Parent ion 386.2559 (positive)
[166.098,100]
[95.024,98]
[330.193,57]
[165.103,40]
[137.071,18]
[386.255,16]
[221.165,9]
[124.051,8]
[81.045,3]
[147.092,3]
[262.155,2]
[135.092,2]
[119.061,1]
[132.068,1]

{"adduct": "[M+H]+", "candidate_formulas": "C21H31N5O2 (+2.2 ppm), C17H36FNO7 (+2.7 ppm), C16H29F2N9 (-7.2 ppm); 31 CHNOPSFCl formulas within 10 ppm", "formula": "C21H31N5O2", "fragments": "330.193 C17H24N5O2+, 166.098 C8H12N3O+, 165.103 C9H13N2O+, 137.071 C7H9N2O+, 95.024 C4H3N2O+", "smiles": "c1c(C2N(C(=O)c3ccnn3CCC)CC23CCOCC3)cnn1C(C)(C)C", "instrument": "Bruker timsTOF Pro 2", "collision_energy": "stepped 20/40/60 eV", "ccs": "203.8"}
